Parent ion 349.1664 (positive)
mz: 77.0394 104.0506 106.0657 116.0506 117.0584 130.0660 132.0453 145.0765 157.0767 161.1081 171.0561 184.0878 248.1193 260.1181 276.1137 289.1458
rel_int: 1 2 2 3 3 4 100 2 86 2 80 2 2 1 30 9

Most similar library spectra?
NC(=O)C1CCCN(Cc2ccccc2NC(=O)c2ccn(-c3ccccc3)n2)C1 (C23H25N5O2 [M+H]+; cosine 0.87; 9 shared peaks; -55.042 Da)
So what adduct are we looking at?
[M+H]+
Formula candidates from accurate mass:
C20H20N4O2 (+1.4 ppm), C10H26F2N6OS2 (+3.9 ppm), C18H19F3N4 (+8.5 ppm); 62 CHNOPSFCl formulas within 10 ppm
Best-fit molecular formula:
C20H20N4O2
Top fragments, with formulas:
171.0561 C10H7N2O+; 157.0767 C10H9N2+; 132.0453 C8H6NO+
DBE:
13
Structure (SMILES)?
CC(=O)N(C)Cc1ccccc1NC(=O)c1ccn(-c2ccccc2)n1
Which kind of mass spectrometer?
Bruker timsTOF Pro 2
Energy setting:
40 eV
CCS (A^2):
186.3
